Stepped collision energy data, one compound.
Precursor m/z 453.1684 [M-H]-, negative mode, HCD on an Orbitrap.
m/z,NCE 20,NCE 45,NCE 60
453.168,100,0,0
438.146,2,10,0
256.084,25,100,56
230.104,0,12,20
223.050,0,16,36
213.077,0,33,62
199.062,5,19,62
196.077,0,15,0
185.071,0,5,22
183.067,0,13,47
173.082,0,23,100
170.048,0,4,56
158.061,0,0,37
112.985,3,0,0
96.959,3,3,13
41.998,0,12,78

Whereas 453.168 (C25H21N6O3-) is the most intense fragment under gentle conditions, 173.082 (C9H9N4-) prevails under harsh ones.
Neutral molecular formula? C25H22N6O3
Molecular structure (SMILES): Cc1nc(-c2ccc(NC(=O)CN3C(=O)NC(C)(c4ccc5ccccc5c4)C3=O)cc2)n[nH]1
